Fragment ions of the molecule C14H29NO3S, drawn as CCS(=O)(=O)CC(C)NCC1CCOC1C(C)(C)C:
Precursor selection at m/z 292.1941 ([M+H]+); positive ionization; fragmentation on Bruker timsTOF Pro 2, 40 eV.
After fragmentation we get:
164.0746 : 100,
135.0479 : 47,
79.0218 : 22,
77.0060 : 15,
81.0704 : 10,
152.0745 : 4,
184.1701 : 4,
166.1591 : 4,
95.0860 : 3,
85.0655 : 2,
97.1015 : 2,
110.0970 : 2
